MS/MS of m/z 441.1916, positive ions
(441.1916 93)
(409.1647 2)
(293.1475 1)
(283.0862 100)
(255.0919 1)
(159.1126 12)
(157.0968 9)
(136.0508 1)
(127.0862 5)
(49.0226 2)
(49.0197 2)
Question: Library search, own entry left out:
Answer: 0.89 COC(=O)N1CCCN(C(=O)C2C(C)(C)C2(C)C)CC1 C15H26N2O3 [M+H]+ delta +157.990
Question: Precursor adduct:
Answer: [M+H]+
Question: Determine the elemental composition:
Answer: C18H28N6O5S
Question: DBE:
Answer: 8
Question: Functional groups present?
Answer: lactam, methoxy, sulfonamide, urea, pyridine, piperazine
Question: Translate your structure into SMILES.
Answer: C1CN(S(C)(=O)=O)CCN1c1ccc(NC(=O)N2CCN(CCOC)C(=O)C2)cn1
Question: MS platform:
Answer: Orbitrap ID-X
Question: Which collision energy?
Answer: NCE 20%
